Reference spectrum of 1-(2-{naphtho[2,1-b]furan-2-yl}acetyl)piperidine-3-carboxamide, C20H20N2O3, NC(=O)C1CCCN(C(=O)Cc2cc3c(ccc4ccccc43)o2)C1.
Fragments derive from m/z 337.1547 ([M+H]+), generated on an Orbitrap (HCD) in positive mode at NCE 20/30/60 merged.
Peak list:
84.081:249[C5H10N+] 112.076:97[C6H10NO+] 129.102:323[C6H13N2O+] 152.062:56[C12H8+] 153.070:264[C12H9+] 181.065:780[C13H9O+] 209.060:999[C14H9O2+] 337.155:80[C20H21N2O3+]
